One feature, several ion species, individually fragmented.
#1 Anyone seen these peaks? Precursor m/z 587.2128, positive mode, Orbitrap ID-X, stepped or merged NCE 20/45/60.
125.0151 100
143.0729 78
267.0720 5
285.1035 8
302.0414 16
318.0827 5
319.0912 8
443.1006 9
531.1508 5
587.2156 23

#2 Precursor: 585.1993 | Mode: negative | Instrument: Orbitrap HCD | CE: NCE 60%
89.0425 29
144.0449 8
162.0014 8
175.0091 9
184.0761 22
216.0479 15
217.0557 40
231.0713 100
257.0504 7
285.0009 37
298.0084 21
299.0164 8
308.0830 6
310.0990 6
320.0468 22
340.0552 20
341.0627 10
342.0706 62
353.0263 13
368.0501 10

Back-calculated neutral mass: 586.2055 from 587.2128 as [M+H]+, 586.2066 from 585.1993 as [M-H]-.
1. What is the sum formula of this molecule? C34H35ClN2O3S
2. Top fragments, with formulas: from the [M-H]- precursor, 340.0552 C19H15ClNOS-, 310.0990 C19H17ClNO-, 89.0425 C4H9S-
3. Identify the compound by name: Quiflapon
4. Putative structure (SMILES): CC(C)(C)Sc1c(CC(C)(C)C(=O)O)n(Cc2ccc(Cl)cc2)c2ccc(OCc3ccc4ccccc4n3)cc12
